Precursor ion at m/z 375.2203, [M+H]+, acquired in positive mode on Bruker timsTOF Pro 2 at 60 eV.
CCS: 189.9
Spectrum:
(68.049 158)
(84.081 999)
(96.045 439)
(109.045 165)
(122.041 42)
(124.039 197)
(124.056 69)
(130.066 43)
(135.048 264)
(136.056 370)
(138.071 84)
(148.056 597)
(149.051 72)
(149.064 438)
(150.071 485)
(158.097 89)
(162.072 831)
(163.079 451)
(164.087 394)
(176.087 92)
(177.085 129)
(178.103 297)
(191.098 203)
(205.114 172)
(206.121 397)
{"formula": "C20H27FN4O2", "smiles": "CCN1CCN(c2ccc(F)cc2C(C)NC(=O)c2oc(C)nc2C)CC1"}
